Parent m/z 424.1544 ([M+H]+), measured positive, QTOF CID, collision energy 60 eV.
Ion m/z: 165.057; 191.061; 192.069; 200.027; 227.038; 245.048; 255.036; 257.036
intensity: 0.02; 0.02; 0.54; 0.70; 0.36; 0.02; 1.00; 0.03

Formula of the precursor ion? C22H23ClN5O2+
Which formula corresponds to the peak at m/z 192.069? C13H8N2+
What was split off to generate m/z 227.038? C9H15N3O2
Give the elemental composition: C22H22ClN5O2
Hydrogen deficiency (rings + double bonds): 14
Deduced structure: c1(-n2cnc3ccc(C(=O)N4CCCC(N5CCNC5=O)C4)cc32)ccc(Cl)cc1
